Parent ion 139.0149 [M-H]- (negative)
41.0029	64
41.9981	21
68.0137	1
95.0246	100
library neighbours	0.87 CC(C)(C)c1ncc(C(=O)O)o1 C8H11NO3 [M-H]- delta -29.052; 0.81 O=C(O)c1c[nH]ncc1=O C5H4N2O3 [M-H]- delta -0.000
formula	C5H4N2O3
fragments	95.0246 C4H3N2O-, 41.9981 CNO-
diagnostic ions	41.9981 = cyanate
smiles	O=C(O)c1cnc[nH]c1=O
instrument	Orbitrap ID-X
collision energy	NCE 60
